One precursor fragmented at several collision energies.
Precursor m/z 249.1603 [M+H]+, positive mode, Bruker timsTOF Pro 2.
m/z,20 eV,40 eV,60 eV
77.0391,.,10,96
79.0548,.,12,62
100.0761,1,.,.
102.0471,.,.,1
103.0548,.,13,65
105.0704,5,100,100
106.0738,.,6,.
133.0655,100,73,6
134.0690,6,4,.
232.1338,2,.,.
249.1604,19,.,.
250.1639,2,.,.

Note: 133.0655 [C9H9O+] is the top peak at low CE, replaced by 105.0704 [C8H9+] once the energy is high.
- Major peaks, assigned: 133.0655 C9H9O+, 105.0704 C8H9+, 103.0548 C8H7+, 77.0391 C6H5+
- Based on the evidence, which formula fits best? C14H20N2O2
- Candidate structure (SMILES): Cc1ccc(C)c(C(=O)N2CCOC(CN)C2)c1
